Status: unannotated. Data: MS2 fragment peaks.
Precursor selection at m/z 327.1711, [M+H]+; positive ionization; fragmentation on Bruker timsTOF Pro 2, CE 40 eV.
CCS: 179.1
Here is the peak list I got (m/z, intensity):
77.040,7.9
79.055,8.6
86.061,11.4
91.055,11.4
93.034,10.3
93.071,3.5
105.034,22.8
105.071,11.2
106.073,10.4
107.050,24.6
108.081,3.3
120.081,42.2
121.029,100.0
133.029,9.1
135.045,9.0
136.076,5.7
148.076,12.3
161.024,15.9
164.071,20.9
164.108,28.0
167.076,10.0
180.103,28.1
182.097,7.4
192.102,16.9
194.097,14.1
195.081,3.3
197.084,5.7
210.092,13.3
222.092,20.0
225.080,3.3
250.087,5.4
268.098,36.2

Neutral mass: 326.1630
What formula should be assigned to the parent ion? C19H23N2O3+
Note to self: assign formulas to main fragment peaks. 268.098 C16H14NO3+; 121.029 C7H5O2+; 120.081 C8H10N+
Fragment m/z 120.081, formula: C8H10N+
Interpret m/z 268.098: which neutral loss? C3H9N
What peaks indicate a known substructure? 105.034 = benzoyl
Formula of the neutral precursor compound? C19H22N2O3
Unsaturation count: 10
Functional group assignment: amide; benzene ring
Write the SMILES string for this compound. CCN(C)C(=O)c1cccc(OCC(=O)Nc2ccc(C)cc2)c1
